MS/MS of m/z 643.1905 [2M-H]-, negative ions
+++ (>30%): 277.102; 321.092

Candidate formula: C15H18N2O4S. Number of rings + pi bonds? 8. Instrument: Bruker timsTOF Pro 2. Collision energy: 40 eV. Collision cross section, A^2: 237.1.
